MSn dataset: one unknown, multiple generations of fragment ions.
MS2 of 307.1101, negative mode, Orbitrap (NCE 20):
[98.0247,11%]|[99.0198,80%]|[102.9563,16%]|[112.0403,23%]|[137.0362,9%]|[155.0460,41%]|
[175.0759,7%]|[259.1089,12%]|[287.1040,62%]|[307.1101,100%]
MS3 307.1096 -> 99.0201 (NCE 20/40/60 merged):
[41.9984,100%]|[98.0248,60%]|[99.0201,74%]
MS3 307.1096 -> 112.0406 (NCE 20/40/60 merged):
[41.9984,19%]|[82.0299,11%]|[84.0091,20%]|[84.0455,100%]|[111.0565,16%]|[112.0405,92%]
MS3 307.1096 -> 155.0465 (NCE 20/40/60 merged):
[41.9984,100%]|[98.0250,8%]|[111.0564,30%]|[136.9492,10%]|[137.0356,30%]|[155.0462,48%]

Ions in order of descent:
C15H16FN2O4- -(C12H13FO2)-> C3H3N2O2-
C15H16FN2O4- -(C10H10FNO2)-> C5H6NO2-
C15H16FN2O4- -(C9H9FO)-> C6H7N2O3-
Give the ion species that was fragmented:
[M-H]-
Suggest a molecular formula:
C15H17FN2O4
SMILES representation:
COC(CNC(=O)CN1C(=O)CCC1=O)c1cccc(F)c1
